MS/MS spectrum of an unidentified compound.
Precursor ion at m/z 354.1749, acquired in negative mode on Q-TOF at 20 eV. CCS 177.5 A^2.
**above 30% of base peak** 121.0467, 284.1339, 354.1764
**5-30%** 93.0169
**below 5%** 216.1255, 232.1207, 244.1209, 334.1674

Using [M-H]-, the arithmetic 354.1749 + 1.0073 gives 355.1822 Da for M.
formula_candidates=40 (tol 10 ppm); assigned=C16H23F2N5O2; error=+0.5 ppm; rdbe=7
Sub-formulas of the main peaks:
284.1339 C12H16F2N5O-, loss of C4H6O
244.1209 C12H14N5O-, loss of C4H8F2O
232.1207 C11H14N5O-, loss of C5H8F2O
216.1255 C11H14N5-, loss of C5H8F2O2
121.0467 C5H7F2O-, loss of C11H15N5O
93.0169 C3H3F2O-, loss of C13H19N5O
Correct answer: C1(c2nnc(C)[nH]2)CN(C)CC12CN(C(=O)C(F)(F)C1(O)CCC1)C2 with formula C16H23F2N5O2
Note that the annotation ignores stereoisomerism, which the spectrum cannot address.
